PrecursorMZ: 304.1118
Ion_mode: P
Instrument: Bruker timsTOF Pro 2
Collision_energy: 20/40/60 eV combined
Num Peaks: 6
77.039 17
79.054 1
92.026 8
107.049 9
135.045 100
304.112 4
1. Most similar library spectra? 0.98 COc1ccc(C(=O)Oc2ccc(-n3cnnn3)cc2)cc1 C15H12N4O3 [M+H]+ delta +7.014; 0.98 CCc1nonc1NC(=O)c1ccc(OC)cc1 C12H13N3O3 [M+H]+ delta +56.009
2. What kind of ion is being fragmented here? [M+H]+
3. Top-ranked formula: C15H17N3O2S
4. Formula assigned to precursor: C15H18N3O2S+
5. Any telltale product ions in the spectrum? 135.045 = methylenedioxybenzyl or methoxybenzoyl, 77.039 = phenyl
6. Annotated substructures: amide; methoxy; benzene ring; piperazine; thiazole
7. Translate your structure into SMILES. c1(N2CCN(C(=O)c3ccc(OC)cc3)CC2)nccs1
